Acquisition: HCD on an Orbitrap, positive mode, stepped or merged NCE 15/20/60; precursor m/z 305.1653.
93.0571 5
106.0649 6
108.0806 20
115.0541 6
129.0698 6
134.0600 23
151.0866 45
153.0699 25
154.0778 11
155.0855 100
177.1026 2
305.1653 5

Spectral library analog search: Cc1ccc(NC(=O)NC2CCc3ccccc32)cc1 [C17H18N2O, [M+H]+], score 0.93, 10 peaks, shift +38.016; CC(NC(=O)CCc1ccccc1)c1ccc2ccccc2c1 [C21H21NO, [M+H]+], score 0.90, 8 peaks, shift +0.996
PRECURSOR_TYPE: [M+H]+
Write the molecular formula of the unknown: C20H20N2O
Product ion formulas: 155.0855 C12H11+; 153.0699 C12H9+; 151.0866 C8H11N2O+
Compound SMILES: Cc1ccc(N)cc1C(=O)NC(C)c1cccc2ccccc12
